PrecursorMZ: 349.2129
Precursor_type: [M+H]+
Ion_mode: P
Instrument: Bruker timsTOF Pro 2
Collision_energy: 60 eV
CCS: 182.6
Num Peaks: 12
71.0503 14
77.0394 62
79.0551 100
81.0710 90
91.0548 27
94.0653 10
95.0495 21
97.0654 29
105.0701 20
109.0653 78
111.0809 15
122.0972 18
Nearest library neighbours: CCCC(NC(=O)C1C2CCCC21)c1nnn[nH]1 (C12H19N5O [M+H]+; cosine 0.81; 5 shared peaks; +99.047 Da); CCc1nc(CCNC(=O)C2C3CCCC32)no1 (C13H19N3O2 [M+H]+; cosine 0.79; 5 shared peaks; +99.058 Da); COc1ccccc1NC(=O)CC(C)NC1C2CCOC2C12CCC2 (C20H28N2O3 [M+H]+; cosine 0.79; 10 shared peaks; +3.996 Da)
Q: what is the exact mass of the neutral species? 348.2049
Formulas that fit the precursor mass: C19H34ClFS (+0.7 ppm), C19H28N2O4 (+2.1 ppm), C17H25FN6O (-5.1 ppm); 31 CHNOPSFCl formulas within 10 ppm
Empirical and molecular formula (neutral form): C19H28N2O4
Compound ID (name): N-[2-methoxy-1-(5-methylfuran-2-yl)ethyl]-1-(oxolan-2-yl)-2-azaspiro[3.3]heptane-2-carboxamide
Canonical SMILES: Cc1ccc(C(COC)NC(=O)N2CC3(CCC3)C2C2CCCO2)o1
